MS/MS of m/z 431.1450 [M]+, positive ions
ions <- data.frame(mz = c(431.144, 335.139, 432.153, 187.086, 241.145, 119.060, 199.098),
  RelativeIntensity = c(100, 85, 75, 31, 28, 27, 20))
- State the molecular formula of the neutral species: C20H25N5O2S2
- Annotated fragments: 241.145 C14H17N4+; 199.098 C11H11N4+; 119.060 C7H7N2+
- Index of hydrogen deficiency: 11
- What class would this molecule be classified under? Organoheterocyclic compounds > Pyridines and derivatives
- Enter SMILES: O=S(=O)(c1cccs1)N1CCCC2(C1)Nc1cccnc1N=C2NC1CCCC1
- Title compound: (Chimeric precursor selection)
- Instrument: Orbitrap ID-X, MSn scans merged into one pseudo-MS2
- Collision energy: NCE 20/40/45/60 merged
